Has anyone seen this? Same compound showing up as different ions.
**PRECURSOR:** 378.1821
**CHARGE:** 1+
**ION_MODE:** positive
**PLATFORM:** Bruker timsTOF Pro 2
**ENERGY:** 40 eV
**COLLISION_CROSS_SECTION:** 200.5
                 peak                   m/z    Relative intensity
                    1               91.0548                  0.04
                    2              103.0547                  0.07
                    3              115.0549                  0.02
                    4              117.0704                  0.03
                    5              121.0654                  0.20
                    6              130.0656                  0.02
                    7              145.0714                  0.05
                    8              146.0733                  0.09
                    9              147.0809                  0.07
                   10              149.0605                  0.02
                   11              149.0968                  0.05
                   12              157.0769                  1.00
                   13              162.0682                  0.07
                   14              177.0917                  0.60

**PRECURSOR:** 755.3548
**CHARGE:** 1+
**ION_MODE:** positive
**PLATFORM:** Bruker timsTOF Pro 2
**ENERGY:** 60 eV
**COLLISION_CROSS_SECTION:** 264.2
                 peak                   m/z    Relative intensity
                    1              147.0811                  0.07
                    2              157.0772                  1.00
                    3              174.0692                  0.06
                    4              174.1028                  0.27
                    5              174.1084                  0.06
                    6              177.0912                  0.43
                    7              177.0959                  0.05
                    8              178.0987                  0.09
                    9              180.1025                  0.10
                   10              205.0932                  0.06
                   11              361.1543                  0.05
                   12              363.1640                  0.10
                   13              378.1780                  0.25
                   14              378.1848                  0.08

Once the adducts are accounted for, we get 377.1748 from 378.1821 as [M+H]+; 377.1738 from 755.3548 as [2M+H]+.
Question: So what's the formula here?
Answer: C22H23N3O3
Question: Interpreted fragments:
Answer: from the [2M+H]+ precursor, 180.1025 C10H14NO2+; 177.0912 C11H13O2+; 174.1028 C10H12N3+; 157.0772 C10H9N2+; 147.0811 C10H11O+
Question: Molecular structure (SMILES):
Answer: COc1ccc(OC)c(C2CC2C(=O)NCc2ncc(-c3ccccc3)[nH]2)c1
